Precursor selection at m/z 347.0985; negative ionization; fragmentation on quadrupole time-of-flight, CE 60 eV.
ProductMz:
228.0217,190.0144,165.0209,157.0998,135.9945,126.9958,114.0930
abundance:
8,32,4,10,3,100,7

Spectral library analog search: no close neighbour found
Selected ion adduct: [M-H]-
Mass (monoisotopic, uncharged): 348.1052
So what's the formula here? C15H19ClF2N2O3
m/z 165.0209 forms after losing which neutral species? C7H12F2O3
Annotated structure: C(=O)(NCc1cc(Cl)ccc1OC(F)F)N1CCOCC1CC
